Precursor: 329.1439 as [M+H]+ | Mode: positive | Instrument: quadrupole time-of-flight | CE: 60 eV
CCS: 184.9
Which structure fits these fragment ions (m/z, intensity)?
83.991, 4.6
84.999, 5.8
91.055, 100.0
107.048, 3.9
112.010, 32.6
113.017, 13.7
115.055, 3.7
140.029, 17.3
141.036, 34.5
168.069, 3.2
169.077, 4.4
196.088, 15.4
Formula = C17H20N4OS
Groups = amide; aniline nitrogen; thioether; benzene ring; pyrrolidine
Smiles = O=C(CNc1cncc(SCc2ccccc2)n1)N1CCCC1
